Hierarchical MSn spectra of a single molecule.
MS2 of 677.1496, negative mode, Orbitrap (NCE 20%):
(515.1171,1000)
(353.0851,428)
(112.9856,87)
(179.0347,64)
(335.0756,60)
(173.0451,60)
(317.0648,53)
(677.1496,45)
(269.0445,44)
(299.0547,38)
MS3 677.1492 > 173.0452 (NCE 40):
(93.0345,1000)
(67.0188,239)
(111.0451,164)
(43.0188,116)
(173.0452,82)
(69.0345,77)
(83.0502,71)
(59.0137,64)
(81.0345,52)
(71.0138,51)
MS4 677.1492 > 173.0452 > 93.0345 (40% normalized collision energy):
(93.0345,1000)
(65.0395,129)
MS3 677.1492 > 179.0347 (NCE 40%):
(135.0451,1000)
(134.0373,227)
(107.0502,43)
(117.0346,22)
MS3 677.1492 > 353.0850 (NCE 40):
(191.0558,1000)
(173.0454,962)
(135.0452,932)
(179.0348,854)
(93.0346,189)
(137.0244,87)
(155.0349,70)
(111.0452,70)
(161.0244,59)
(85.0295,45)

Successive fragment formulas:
C34H29O15- -(C27H20O10)-> C7H9O5- -(CH4O4)-> C6H5O-
C34H29O15- -(C25H22O11)-> C9H7O4-
1. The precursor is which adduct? [M-H]-
2. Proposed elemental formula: C34H30O15
3. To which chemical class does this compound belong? Alcohols and polyols
4. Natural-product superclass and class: Shikimates and Phenylpropanoids; Phenylpropanoids (C6-C3); Cinnamic acids and derivatives
5. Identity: 3,4,5-tricaffeoylquinic acid
6. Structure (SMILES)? O=C(C=Cc1ccc(O)c(O)c1)OC1CC(O)(C(=O)O)CC(OC(=O)C=Cc2ccc(O)c(O)c2)C1OC(=O)C=Cc1ccc(O)c(O)c1
